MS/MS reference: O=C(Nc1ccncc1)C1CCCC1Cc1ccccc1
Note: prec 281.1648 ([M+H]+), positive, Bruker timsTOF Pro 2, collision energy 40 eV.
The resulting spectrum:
78.035 3 C5H4N+
81.071 5 C6H9+
91.055 64 C7H7+
95.061 100 C5H7N2+
96.045 5 C5H6NO+
117.071 4 C9H9+
